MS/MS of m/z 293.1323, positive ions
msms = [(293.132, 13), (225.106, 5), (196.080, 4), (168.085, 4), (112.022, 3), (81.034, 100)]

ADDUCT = [M+H]+
CANDIDATE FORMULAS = C15H20N2O2S (+1.6 ppm), C12H21FN2O3S (-2.3 ppm), C10H20F4N2OS (+6.1 ppm), C11H20N2O7 (-6.9 ppm), C9H20ClF3N4O (-9.4 ppm); 31 CHNOPSFCl formulas within 10 ppm
FORMULA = C15H20N2O2S
FRAGMENTS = 225.106 C11H17N2OS+, 196.080 C10H14NOS+, 168.085 C9H14NS+, 81.034 C5H5O+
RDBE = 7
GROUPS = amide, furan, thiazole
SMILES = CC(C)CCc1csc(CC(=O)NCc2ccco2)n1
INSTRUMENT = Bruker timsTOF Pro 2
COLLISION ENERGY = stepped 20/40/60 eV
CCS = 176.2
